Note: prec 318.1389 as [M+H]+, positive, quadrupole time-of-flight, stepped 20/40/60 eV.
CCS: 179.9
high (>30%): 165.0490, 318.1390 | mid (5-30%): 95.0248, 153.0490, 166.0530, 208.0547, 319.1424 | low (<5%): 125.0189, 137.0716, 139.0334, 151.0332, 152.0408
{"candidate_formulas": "C15H19N5OS (+1.9 ppm), C9H21F2N5O3S (-5.3 ppm), C7H15F4N9O (-6.1 ppm); 40 CHNOPSFCl formulas within 10 ppm", "formula": "C15H19N5OS", "fragments": "165.0490 C8H9N2S+; 153.0490 C7H9N2S+; 95.0248 C4H3N2O+", "rdbe": "9", "name": "N-({2,6-dimethylimidazo[2,1-b][1,3]thiazol-5-yl}methyl)-1-(propan-2-yl)-1H-pyrazole-3-carboxamide", "smiles": "Cc1cn2c(CNC(=O)c3ccn(C(C)C)n3)c(C)nc2s1"}
